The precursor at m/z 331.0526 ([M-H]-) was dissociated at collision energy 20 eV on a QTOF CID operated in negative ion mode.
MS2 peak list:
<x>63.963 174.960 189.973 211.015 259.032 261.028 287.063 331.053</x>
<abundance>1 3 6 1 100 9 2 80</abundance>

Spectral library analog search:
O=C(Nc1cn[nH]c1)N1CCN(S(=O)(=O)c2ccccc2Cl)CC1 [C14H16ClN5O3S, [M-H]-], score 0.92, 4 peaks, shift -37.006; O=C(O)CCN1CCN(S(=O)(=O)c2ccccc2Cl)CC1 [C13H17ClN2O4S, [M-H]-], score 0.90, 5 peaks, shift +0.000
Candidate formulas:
C13H17ClN2O4S (+0.4 ppm), C9H7F3N8O3 (+1.7 ppm), C9H18FN2O6PS (-2.5 ppm), C11H8N8O5 (-5.7 ppm), C16H13FN2O3S (-9.7 ppm); 103 CHNOPSFCl formulas within 10 ppm
Provide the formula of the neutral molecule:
C13H17ClN2O4S
Major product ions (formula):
259.032 C10H12ClN2O2S-, 189.973 C6H5ClNO2S-
Which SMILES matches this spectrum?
O=C(O)CCN1CCN(S(=O)(=O)c2ccc(Cl)cc2)CC1
Name:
3-[4-(4-chlorobenzenesulfonyl)piperazin-1-yl]propanoic acid
